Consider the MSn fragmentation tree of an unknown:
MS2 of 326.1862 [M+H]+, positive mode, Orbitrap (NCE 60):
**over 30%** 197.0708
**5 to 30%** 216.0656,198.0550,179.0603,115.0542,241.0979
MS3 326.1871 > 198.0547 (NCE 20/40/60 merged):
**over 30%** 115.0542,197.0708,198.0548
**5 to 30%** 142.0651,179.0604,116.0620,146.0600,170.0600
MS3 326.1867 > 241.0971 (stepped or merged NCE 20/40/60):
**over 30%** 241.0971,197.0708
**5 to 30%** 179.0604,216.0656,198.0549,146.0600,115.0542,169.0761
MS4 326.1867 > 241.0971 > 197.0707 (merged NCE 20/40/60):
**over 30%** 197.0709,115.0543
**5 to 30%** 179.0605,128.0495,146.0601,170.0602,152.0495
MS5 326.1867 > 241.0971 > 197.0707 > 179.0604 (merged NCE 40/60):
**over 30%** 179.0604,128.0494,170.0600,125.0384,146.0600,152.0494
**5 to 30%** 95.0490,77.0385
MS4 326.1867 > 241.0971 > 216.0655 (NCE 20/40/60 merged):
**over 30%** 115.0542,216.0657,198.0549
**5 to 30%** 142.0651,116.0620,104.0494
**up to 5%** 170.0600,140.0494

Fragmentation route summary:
C19H24N3O2+ -(C7H16N2)-> C12H8NO2+
C19H24N3O2+ -(C5H11N)-> C14H13N2O2+ -(C2H4O)-> C12H9N2O+ -(H2O)-> C12H7N2+
FORMULA: C19H23N3O2
SMILES: CCN(CCNC(=O)c1ccc(-c2ccccc2)[nH]c1=O)C1CC1
